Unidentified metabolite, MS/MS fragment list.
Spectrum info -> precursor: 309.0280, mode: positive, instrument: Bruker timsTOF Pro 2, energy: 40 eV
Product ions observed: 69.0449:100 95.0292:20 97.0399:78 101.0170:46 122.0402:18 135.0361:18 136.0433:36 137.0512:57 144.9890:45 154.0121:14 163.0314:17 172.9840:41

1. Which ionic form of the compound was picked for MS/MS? [M+H]+
2. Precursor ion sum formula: C12H10FN4OS2+
3. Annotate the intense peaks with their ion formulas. 144.9890 C4H5N2S2+; 137.0512 C7H6FN2+; 136.0433 C7H5FN2+; 101.0170 C3H5N2S+; 95.0292 C6H4F+
4. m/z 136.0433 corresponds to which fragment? C7H5FN2+
5. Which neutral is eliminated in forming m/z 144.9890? C8H5FN2O
6. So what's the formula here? C12H9FN4OS2
7. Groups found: thioether, benzene ring, aryl fluoride
8. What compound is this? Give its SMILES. Cc1nnc(SCc2nc(-c3ccc(F)cc3)no2)s1
